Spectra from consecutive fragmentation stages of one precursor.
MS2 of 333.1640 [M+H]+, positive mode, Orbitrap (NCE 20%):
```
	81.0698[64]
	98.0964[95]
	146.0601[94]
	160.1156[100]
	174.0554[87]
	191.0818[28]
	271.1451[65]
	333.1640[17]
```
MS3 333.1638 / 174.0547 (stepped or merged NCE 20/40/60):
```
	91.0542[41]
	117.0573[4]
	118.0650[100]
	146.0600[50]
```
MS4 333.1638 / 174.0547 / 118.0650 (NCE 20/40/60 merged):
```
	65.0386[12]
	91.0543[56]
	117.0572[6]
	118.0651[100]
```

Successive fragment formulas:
C18H25N2O2S+, minus C8H17NS gives C10H8NO2+, minus C2O2 gives C8H8N+
{"formula": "C18H24N2O2S", "smiles": "CCSC1CCCCN(C(=O)CN2C(=O)Cc3ccccc32)C1"}
